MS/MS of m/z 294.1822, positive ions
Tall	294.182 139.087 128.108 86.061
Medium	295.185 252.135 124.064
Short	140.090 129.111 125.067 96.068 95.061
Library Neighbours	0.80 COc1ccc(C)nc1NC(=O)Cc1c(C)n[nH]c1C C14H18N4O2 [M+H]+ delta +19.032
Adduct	[M+H]+
Neutral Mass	293.1739
Candidate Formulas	C15H23N3O3 (+3.3 ppm), C13H20FN7 (-5.1 ppm), C9H24N7O2P (+6.9 ppm), C12H27N3O3S (-8.1 ppm); 14 CHNOPSFCl formulas within 10 ppm
Formula	C15H23N3O3
Fragments	252.135 C12H18N3O3+; 139.087 C7H11N2O+; 128.108 C7H14NO+; 124.064 C6H8N2O+; 96.068 C5H8N2+; 86.061 C4H8NO+
Smiles	COc1ncc(C)cc1NC(=O)C1CN(C(C)C)CCO1
Instrument	Bruker timsTOF Pro 2
Collision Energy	stepped 20/40/60 eV
Ccs	179.8
